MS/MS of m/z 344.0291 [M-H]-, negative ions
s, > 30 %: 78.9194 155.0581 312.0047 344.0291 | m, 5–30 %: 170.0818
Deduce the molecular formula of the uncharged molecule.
C14H17BrFNO3
Annotated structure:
CCC(C)C(NC(=O)c1ccc(F)cc1Br)C(=O)OC
Which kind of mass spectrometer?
Bruker timsTOF Pro 2
Energy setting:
20 eV
Collision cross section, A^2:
168.9
